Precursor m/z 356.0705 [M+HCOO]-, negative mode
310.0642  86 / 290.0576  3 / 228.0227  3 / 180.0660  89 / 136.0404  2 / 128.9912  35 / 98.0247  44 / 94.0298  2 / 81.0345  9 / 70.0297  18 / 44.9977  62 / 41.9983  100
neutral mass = 311.0724
candidate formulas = C13H17ClF3NS (+0.2 ppm), C15H15ClFNO3 (-0.5 ppm), C11H16F2NO5P (-3.6 ppm); 31 CHNOPSFCl formulas within 5 ppm
formula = C15H15ClFNO3
smiles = c1ccc(CC(C)(O)CNC(=O)c2c(F)cccc2Cl)o1
instrument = Orbitrap ID-X, MSn scans merged into one pseudo-MS2
collision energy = NCE 15/20/40/60 merged
